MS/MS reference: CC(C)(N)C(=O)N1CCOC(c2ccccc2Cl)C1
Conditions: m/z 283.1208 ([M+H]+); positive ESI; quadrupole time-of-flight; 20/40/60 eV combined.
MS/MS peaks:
118.0661;0.05 [C8H8N+] 119.0734;0.05 [C8H9N+] 125.0171;0.06 [C7H6Cl+] 130.0659;0.07 [C9H8N+] 139.0323;0.03 [C8H8Cl+]
144.0815;0.05 [C10H10N+] 154.0428;0.07 [C8H9ClN+] 180.0579;0.05 [C10H11ClN+] 198.0688;1.00 [C10H13ClNO+] 226.0635;0.03 [C11H13ClNO2+]
238.1005;0.14 [C13H17ClNO+] 283.1222;0.18 [C14H20ClN2O2+]
